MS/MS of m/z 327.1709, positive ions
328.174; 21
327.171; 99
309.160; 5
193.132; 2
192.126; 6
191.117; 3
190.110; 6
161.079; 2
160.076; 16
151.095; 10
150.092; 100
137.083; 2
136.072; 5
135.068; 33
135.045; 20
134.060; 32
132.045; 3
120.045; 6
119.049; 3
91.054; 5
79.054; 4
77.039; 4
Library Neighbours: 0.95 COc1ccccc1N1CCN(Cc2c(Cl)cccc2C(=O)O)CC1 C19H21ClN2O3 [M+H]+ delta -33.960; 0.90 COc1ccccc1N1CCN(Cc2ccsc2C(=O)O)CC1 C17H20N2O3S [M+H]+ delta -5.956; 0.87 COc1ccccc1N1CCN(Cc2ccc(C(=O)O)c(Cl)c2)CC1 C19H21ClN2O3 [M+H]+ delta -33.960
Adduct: [M+H]+
Neutral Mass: 326.1630
Formula: C19H22N2O3
Diagnostic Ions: 91.054 = benzyl/tropylium, 77.039 = phenyl
Smiles: COc1ccccc1N1CCN(Cc2ccccc2C(=O)O)CC1
Instrument: Bruker timsTOF Pro 2
Collision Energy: 20/40/60 eV combined
Ccs: 178.1
